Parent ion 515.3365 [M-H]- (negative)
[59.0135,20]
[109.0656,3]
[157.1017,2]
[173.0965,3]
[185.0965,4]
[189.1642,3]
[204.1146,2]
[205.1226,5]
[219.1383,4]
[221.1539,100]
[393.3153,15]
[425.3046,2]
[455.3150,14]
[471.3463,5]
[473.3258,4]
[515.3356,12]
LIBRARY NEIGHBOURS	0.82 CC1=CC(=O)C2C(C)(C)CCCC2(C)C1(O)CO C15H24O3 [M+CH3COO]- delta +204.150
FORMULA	C31H48O6
PRECURSOR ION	C31H47O6-
DIAGNOSTIC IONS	59.0135 = acetate or sugar cross-ring ion
CLASS	Lipids and lipid-like molecules > Steroids and steroid derivatives > Steroid esters
NP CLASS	Terpenoids > Triterpenoids > Fusidane triterpenoids
SMILES	C1C(OC(C)=O)C(=C(CCC=C(C)C)C(=O)O)C2CC(O)C3C4(C)CCC(O)C(C)C4CCC3(C)C12C
NAME	fusidic acid
REPORTED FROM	Escherichia coli
INSTRUMENT	Orbitrap ID-X, MSn scans merged into one pseudo-MS2
COLLISION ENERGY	NCE 20/30/40/60 merged
